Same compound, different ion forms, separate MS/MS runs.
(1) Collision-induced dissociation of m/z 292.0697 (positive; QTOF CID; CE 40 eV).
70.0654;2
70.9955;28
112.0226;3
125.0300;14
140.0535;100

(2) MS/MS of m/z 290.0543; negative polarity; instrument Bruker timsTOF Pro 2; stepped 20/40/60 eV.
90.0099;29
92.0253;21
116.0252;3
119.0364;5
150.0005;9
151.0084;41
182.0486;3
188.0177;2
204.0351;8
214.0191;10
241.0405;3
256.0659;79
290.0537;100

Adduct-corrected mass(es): 291.0624 from 292.0697 as [M+H]+; 291.0616 from 290.0543 as [M-H]-.
FORMULA: C12H13N5S2
FRAGMENTS: from the [M-H]- precursor, 151.0084 C5H3N4S-, 150.0005 C5H2N4S-, 119.0364 C5H3N4-, 92.0253 C4H2N3-, 90.0099 C4N3-
SMILES: CCCc1nc(CSc2ncc(C#N)c(N)n2)cs1
